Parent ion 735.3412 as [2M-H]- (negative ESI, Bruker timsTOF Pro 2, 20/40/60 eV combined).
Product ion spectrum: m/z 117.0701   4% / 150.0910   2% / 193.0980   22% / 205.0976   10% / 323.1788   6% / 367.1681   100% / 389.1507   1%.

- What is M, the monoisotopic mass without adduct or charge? 368.1736
- So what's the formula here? C21H24N2O4
- Inferred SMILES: CC(C)Cc1cc(C(=O)N2CC(C(=O)O)C(c3ccccc3)C2)cc(O)n1
